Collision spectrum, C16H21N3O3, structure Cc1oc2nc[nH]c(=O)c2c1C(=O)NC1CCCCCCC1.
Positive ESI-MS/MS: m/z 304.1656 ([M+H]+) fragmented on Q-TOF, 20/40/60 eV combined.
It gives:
moz 80.0137; int 3 / moz 111.1173; int 2; assignment C8H15+ / moz 122.0241; int 7 / moz 150.0190; int 11 / moz 176.0464; int 7; assignment C8H6N3O2+ / moz 177.0302; int 100; assignment C8H5N2O3+ / moz 194.0564; int 79; assignment C8H8N3O3+ / moz 195.0403; int 5 / moz 304.1658; int 16; assignment C16H22N3O3+
